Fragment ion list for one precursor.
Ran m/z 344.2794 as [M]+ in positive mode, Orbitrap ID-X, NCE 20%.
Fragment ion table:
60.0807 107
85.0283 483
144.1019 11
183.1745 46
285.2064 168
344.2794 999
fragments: 285.2064 C16H29O4+; 183.1745 C12H23O+; 85.0283 C4H5O2+; 60.0807 C3H10N+
diagnostic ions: 85.0283 = acylcarnitine marker, 60.0807 = protonated trimethylamine
formula: C19H38NO4+
class: Fatty acid esters
smiles: CCCCCCCCCCCC(=O)OC(CC(=O)O)C[N+](C)(C)C
name: Lauroylcarnitine
